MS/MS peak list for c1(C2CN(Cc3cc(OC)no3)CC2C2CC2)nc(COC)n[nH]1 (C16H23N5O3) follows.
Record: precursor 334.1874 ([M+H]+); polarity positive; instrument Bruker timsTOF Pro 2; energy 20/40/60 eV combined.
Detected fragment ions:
77.038, Intensität 5
79.054, Intensität 5
80.049, Intensität 5
91.054, Intensität 5
94.065, Intensität 7
106.065, Intensität 7
107.066, Intensität 6
112.040, Intensität 17
120.081, Intensität 4
122.097, Intensität 19
133.064, Intensität 7
134.073, Intensität 6
134.097, Intensität 8
162.103, Intensität 15
175.123, Intensität 6
194.128, Intensität 4
203.129, Intensität 11
204.137, Intensität 8
235.156, Intensität 40
334.188, Intensität 100
Collision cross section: 181.9
